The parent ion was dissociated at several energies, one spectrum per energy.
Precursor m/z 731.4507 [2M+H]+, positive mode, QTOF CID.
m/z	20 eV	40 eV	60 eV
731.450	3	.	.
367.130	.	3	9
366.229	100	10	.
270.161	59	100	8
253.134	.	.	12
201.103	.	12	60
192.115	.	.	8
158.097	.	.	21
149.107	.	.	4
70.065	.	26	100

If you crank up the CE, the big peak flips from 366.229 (C21H28N5O+) to 70.065 (C4H8N+).
Assign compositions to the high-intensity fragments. 366.229 C21H28N5O+, 270.161 C16H20N3O+, 253.134 C16H17N2O+, 201.103 C12H13N2O+, 158.097 C11H12N+, 70.065 C4H8N+
Empirical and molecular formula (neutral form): C21H27N5O
Enter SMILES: [nH]1nc(C)c(C2CCCN2C(=O)NCCc2c[nH]c3c(C)cccc23)c1C
